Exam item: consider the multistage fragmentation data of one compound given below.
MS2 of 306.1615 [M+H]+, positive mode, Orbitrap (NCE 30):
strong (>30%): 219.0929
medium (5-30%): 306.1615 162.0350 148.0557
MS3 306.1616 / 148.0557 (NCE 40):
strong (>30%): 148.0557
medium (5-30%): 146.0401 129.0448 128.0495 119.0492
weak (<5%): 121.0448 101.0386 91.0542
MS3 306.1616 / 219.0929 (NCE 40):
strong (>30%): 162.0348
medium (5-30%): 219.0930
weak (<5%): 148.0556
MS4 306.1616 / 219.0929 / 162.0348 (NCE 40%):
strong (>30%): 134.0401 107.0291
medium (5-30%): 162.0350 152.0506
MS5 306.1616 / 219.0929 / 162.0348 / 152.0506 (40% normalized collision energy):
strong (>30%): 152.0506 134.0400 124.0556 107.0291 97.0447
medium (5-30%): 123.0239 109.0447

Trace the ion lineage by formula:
C16H21FN3O2+, minus C4H9NO gives C12H12FN2O+, minus C3H7N gives C9H5FNO+
FORMULA	C16H20FN3O2
SMILES	O=C(NCCCN1CCOCC1)c1cc2cc(F)ccc2[nH]1
NAME	5-fluoro-N-(3-morpholin-4-ylpropyl)-1H-indole-2-carboxamide
